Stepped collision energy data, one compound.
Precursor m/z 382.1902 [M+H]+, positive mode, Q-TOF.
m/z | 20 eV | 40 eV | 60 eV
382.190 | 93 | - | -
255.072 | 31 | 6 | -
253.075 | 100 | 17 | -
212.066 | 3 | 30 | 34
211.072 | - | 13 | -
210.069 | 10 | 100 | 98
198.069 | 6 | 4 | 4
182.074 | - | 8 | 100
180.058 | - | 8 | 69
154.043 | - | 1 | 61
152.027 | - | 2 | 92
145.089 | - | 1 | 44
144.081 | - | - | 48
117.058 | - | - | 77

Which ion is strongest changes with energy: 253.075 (C12H14ClN2O2+) at the low end, 182.074 (C10H13ClN+) at the high end.
Label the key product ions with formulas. 253.075 C12H14ClN2O2+, 210.069 C11H13ClNO+, 182.074 C10H13ClN+, 180.058 C10H11ClN+, 154.043 C8H9ClN+, 152.027 C8H7ClN+, 145.089 C10H11N+, 144.081 C10H10N+. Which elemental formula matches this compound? C19H28ClN3O3. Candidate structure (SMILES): N(Cc1cc(Cl)ccc1N1CCOCC1)C(=O)NCC1CCOC1(C)C.
